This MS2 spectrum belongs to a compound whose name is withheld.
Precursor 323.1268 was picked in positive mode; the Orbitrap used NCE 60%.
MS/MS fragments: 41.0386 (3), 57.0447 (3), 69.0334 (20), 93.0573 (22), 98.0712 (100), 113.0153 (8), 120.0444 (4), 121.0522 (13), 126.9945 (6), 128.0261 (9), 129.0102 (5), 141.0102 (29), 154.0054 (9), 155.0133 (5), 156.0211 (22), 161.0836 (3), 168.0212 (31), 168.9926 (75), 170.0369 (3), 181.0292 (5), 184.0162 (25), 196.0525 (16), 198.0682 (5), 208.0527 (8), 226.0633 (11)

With [M+H]+ as the ion type, we get M = 323.1268 - 1.0073 = 322.1195.
For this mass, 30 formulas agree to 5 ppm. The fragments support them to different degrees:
C15H19ClN4O2 -0.4 ppm, 99%
C11H17F3N6S +2.4 ppm, 85%
C8H19ClN10S -2.5 ppm, 92%
C11H20FN4O4P -3.4 ppm, 97%
Equal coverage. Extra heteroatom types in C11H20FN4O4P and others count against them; C15H19ClN4O2 stands (-0.4 ppm, RDBE 8).
Going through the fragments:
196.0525 C10H11ClNO+, loss of C5H9N3O
184.0162 C8H7ClNO2+, loss of C7H13N3
168.9926 C7H4ClNO2+, loss of C8H16N3
168.0212 C8H7ClNO+, loss of C7H13N3O
156.0211 C7H7ClNO+, loss of C8H13N3O
141.0102 C7H6ClO+, loss of C8H14N4O
98.0712 C4H8N3+, loss of C11H12ClNO2
93.0573 C6H7N+, loss of C9H13ClN3O2
69.0334 C4H5O+, loss of C11H15ClN4O
Matched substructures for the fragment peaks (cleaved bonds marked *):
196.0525 *CC(C)C(=O)Nc1cc(Cl)ccc1*
184.0162 *C(=O)Nc1cc(Cl)ccc1OC
168.9926 *Oc1ccc(Cl)cc1NC(*)=O
156.0211 *Nc1cc(Cl)ccc1OC
It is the C15H19ClN4O2 compound drawn as COc1ccc(Cl)cc1NC(=O)C(C)Cn1nc(C)nc1C.
